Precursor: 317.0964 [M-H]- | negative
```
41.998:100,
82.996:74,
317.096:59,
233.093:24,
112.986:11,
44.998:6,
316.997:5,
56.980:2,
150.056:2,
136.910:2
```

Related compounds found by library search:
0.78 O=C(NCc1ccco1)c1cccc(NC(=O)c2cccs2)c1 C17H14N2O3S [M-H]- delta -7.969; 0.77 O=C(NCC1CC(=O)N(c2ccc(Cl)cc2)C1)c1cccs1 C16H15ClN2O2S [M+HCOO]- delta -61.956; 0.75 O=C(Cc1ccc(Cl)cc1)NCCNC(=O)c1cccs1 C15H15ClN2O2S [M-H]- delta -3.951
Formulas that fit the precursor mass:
C16H18N2O3S (-0.4 ppm), C15H20ClFO4 (+0.8 ppm), C10H19N6O2PS (+2.8 ppm), C9H12F6N6 (+2.9 ppm), C10H24Cl2N4OS (-3.5 ppm); 34 CHNOPSFCl formulas within 5 ppm
Chemical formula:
C16H18N2O3S
Fragment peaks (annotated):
233.093 C12H13N2O3-; 82.996 C4H3S-; 41.998 CNO-
Anything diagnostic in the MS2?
41.998 = cyanate
What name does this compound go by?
N-(2-{[(2-methoxy-3-methylphenyl)carbonyl]amino}ethyl)thiophene-2-carboxamide
Structural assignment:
COc1c(C)cccc1C(=O)NCCNC(=O)c1cccs1
MS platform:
Orbitrap ID-X
CE:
stepped or merged NCE 20/30/60
